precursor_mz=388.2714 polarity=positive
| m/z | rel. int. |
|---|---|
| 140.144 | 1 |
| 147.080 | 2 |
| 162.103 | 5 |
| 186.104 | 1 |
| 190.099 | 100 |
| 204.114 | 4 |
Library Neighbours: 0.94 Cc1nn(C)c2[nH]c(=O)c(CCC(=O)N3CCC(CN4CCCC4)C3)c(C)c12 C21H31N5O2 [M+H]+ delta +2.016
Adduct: [M+H]+
Candidate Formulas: C18H34FN5O3 (-1.1 ppm), C21H33N5O2 (+1.8 ppm), C20H38ClN3O2 (-2.9 ppm), C18H37N5O2S (-6.9 ppm); 20 CHNOPSFCl formulas within 10 ppm
Formula: C21H33N5O2
Fragments: 204.114 C11H14N3O+; 190.099 C10H12N3O+; 162.103 C9H12N3+
Groups: amide, tertiary amine, pyridine, pyrrolidine, pyrazole
Smiles: C(NC(=O)CCc1c(C)c2c(C)nn(C)c2[nH]c1=O)C1CCN(CC(C)C)C1
Instrument: Bruker timsTOF Pro 2
Collision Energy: 60 eV
Ccs: 198.6
